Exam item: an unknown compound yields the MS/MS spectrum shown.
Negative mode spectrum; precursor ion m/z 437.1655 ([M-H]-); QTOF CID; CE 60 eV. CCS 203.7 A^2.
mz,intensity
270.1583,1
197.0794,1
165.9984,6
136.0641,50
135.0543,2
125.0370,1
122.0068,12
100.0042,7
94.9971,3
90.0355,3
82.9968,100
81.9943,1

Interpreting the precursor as [M-H]- gives M = 437.1655 + 1.0073, i.e. 438.1728 Da.
Elemental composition C23H26N4O3S (+0.5 ppm, RDBE 13), picked from 204 formulas within 10 ppm.
Peak-by-peak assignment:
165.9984 C7H4NO2S-, loss of C16H21N3O
136.0641 C7H8N2O-, loss of C16H17N2O2S
122.0068 C6H4NS-, loss of C17H21N3O3
82.9968 C4H3S-, loss of C19H22N4O3
Cleavage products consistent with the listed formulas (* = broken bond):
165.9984 *C(=O)CNC(=O)c1cccs1
82.9968 *c1cccs1
Verdict: Cc1nn(Cc2ccccc2)c(C)c1C1COCCN1C(=O)CNC(=O)c1cccs1 (formula C23H26N4O3S).
Because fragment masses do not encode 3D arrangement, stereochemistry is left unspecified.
